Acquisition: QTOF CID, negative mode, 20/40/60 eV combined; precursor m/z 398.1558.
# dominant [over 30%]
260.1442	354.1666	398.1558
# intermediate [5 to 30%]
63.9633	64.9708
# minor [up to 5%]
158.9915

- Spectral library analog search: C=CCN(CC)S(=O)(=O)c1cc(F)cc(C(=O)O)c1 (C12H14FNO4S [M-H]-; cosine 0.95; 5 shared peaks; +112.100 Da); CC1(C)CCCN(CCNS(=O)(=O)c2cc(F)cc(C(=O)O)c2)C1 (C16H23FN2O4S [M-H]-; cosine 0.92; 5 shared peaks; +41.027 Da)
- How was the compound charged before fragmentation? [M-H]-
- Elemental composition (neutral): C18H26FN3O4S
- Annotate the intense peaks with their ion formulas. 354.1666 C17H25FN3O2S-, 260.1442 C11H22N3O2S-, 64.9708 HO2S-
- Observed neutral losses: CO2 (carbon dioxide) to 354.1666
- Molecular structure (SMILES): CN1CCCCC1CN1CCN(S(=O)(=O)c2cc(F)cc(C(=O)O)c2)CC1
- Known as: 3-fluoro-5-({4-[(1-methylpiperidin-2-yl)methyl]piperazin-1-yl}sulfonyl)benzoic acid
